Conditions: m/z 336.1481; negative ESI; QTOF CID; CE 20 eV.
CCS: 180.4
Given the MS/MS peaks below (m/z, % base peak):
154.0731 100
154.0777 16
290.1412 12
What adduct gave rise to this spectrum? [M+HCOO]-. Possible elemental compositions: C14H18FN5O (+1.2 ppm), C14H21N5S (-6.4 ppm), C8H20F3N5O3 (-6.6 ppm), C9H21N7O2S (+7.4 ppm), C15H27Cl2N (-7.4 ppm); 16 CHNOPSFCl formulas within 10 ppm. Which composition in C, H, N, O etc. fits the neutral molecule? C14H18FN5O. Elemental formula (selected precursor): C15H19FN5O3-. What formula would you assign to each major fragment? 290.1412 C14H17FN5O-; 154.0731 C5H8N5O-. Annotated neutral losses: CH2O2 (formic acid from the adduct) to 290.1412. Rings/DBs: 8. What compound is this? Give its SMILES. Cc1cc(F)ccc1CCNC(=O)NCc1ncnn1C.
